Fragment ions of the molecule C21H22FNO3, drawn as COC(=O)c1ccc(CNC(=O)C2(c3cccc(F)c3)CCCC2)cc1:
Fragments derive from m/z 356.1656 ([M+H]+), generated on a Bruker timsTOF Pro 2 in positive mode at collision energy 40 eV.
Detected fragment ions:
91.0540 [3][C7H7+] 109.0448 [18][C7H6F+] 118.0411 [3][C8H6O+]
121.0649 [64][C8H9O+] 149.0599 [100][C9H9O2+] 163.0920 [14][C11H12F+]
CCS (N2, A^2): 189.8
